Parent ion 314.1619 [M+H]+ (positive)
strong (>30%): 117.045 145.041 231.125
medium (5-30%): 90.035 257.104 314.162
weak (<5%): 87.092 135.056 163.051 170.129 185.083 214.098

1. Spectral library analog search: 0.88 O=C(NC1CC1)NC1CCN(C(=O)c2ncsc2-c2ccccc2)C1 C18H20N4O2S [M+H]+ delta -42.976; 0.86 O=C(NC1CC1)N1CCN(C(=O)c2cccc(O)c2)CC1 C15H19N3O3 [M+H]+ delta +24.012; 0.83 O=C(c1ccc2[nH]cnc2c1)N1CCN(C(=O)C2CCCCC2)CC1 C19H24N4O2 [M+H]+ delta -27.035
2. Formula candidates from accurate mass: C13H20FN5O3 (-1.3 ppm), C16H19N5O2 (+2.4 ppm), C12H25ClFN3O3 (-7.1 ppm); 28 CHNOPSFCl formulas within 10 ppm
3. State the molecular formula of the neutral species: C16H19N5O2
4. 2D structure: O=C(NC1CC1)NC1CCN(C(=O)c2cccc3[nH]cnc23)C1
5. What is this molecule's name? 1-[1-(1H-1,3-benzodiazole-4-carbonyl)pyrrolidin-3-yl]-3-cyclopropylurea
6. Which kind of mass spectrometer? Bruker timsTOF Pro 2
7. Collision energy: 20/40/60 eV combined
8. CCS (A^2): 175.7
